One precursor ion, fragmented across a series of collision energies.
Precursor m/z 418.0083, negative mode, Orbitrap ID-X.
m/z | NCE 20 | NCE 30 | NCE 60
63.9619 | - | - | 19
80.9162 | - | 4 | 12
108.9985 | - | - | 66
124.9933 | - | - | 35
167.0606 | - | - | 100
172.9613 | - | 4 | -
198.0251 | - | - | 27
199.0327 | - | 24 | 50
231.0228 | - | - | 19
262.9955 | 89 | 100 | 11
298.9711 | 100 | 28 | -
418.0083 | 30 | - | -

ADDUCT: [M-H]-
FRAGMENTS: 298.9711 C11H8ClN2O2S2-, 262.9955 C11H7N2O2S2-, 108.9985 C5H3NS-, 63.9619 O2S-
FORMULA: C18H14ClN3O3S2
SMILES: O=C(Nc1ccccc1)NS(=O)(=O)c1cnccc1Sc1ccccc1Cl
NAME: 3-{[(anilinocarbonyl)amino]sulfonyl}-4-[(2-chlorophenyl)sulfanyl]pyridine
